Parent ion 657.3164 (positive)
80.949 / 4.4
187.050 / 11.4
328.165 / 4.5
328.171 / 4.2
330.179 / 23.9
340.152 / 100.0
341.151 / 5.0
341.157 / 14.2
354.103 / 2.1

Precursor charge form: [2M+Na]+
Deduce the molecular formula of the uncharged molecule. C18H23NO4
Which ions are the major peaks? 340.152 C18H23NNaO4+
MS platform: Bruker timsTOF Pro 2
CE: 40 eV
Collision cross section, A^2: 251.8
